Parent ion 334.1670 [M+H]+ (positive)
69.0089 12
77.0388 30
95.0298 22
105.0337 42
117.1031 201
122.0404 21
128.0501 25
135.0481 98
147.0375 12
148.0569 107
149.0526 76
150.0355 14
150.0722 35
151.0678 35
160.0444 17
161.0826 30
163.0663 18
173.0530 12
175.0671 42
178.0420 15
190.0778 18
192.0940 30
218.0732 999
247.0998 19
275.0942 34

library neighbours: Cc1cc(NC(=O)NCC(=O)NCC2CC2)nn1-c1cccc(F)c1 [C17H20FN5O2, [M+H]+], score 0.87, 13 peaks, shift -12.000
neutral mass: 333.1601
formula: C16H20FN5O2
fragments: 218.0732 C11H9FN3O+; 175.0671 C10H8FN2+; 117.1031 C5H13N2O+
diagnostic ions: 77.0388 = phenyl
smiles: CCCNC(=O)CNC(=O)Nc1cc(C)n(-c2cccc(F)c2)n1
instrument: Bruker timsTOF Pro 2
collision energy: 20/40/60 eV combined
ccs: 187.4
